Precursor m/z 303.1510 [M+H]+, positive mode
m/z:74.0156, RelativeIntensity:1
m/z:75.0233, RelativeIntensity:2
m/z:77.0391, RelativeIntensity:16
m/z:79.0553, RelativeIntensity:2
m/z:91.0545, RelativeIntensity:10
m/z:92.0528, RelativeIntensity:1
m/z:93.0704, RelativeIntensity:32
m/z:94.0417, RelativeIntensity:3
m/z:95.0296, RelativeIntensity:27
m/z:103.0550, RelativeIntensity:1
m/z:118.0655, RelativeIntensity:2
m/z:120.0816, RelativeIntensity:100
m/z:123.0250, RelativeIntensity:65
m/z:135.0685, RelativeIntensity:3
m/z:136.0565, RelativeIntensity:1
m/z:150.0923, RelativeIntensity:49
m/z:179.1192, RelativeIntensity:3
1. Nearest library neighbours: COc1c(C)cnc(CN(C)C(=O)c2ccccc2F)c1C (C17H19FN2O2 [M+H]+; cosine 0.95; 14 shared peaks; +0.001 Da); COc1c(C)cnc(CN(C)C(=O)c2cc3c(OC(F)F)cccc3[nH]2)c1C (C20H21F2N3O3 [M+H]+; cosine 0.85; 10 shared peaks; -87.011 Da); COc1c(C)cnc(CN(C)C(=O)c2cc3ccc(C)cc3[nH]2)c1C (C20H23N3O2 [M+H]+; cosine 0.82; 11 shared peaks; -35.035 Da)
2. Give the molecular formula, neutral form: C17H19FN2O2
3. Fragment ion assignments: 123.0250 C7H4FO+; 95.0296 C6H4F+; 91.0545 C7H7+; 77.0391 C6H5+
4. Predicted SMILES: COc1c(C)cnc(CN(C)C(=O)c2cccc(F)c2)c1C
5. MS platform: Bruker timsTOF Pro 2
6. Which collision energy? 40 eV
